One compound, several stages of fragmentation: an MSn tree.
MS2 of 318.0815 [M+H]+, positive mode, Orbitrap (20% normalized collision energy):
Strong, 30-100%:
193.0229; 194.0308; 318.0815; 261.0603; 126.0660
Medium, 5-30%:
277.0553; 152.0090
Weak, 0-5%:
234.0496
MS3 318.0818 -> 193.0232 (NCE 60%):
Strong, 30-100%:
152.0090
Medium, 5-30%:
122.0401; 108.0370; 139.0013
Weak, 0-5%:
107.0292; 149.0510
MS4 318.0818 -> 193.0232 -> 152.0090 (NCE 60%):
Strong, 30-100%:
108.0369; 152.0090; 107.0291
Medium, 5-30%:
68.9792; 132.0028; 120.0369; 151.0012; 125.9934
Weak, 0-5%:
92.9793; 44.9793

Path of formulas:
C14H13FN5OS+ -(C5H7N3O)-> C9H6FN2S+ -(CHN2)-> C8H5FS+
FORMULA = C14H12FN5OS
SMILES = CC(=NNc1nc(-c2ccc(F)cc2)cs1)c1nonc1C
